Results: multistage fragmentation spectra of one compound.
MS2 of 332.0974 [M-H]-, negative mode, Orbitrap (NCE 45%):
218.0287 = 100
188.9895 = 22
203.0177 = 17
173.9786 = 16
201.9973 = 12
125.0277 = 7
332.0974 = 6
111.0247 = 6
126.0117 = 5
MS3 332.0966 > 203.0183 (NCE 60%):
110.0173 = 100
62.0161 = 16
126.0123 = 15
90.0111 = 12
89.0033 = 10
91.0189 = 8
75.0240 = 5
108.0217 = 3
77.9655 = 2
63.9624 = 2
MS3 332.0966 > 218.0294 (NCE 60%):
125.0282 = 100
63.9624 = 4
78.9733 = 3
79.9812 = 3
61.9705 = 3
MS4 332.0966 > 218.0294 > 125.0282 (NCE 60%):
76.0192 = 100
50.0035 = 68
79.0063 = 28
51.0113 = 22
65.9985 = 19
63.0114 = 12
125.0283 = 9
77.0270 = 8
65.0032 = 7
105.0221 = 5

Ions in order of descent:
C14H19FNO5S- -(C6H11NO2)-> C8H8FO3S-
C14H19FNO5S- -(C6H10O2)-> C8H9FNO3S-
FORMULA: C14H20FNO5S
SMILES: CCOc1ccc(S(=O)(=O)NCC2(O)CCOCC2)cc1F
